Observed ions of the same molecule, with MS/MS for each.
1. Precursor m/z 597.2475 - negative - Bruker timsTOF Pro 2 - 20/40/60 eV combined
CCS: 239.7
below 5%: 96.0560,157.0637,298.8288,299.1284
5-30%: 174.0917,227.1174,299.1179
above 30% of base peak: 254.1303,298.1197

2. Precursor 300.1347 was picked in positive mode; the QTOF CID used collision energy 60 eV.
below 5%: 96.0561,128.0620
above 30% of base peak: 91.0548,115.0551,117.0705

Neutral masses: 299.1274 from 597.2475 as [2M-H]-, 299.1274 from 300.1347 as [M+H]+.
1. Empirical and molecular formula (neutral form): C16H17N3O3
2. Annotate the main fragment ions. from the [2M-H]- precursor, 298.1197 C16H16N3O3-; 254.1303 C15H16N3O-; 174.0917 C11H12NO-
3. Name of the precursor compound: 2-{4-[2-(2,3-dihydro-1H-inden-1-yl)acetamido]-1H-pyrazol-1-yl}acetic acid
4. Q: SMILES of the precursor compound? O=C(O)Cn1cc(NC(=O)CC2CCc3ccccc32)cn1
